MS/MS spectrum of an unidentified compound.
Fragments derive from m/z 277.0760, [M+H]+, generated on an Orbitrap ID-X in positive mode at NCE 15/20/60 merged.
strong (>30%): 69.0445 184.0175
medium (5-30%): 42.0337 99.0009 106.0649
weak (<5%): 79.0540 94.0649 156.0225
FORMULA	C12H12N4O2S
SMILES	Cc1n[nH]c(SCC(=O)Nc2ccccc2)nc1=O
